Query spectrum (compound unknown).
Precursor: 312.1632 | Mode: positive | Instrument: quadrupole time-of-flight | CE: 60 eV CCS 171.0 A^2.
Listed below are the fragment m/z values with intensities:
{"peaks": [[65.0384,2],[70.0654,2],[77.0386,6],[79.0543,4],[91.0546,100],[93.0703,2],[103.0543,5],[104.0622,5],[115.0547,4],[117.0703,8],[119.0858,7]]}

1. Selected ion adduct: [M+H]+
2. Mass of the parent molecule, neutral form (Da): 311.1555
3. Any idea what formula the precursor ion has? C16H26NO3S+
4. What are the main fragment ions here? 119.0858 C9H11+, 117.0703 C9H9+, 104.0622 C8H8+, 103.0543 C8H7+, 91.0546 C7H7+, 79.0543 C6H7+, 77.0386 C6H5+
5. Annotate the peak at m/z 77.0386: C6H5+
6. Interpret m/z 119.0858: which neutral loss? C7H15NO3S
7. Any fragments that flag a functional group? 91.0546 = benzyl/tropylium; 77.0386 = phenyl
8. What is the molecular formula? C16H25NO3S
9. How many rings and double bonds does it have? 5
10. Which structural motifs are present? alcohol; sulfonamide; benzene ring; pyrrolidine
11. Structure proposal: CCCc1ccc(S(=O)(=O)N2CCCC2CC(C)O)cc1
12. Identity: 1-[1-(4-propylbenzenesulfonyl)pyrrolidin-2-yl]propan-2-ol
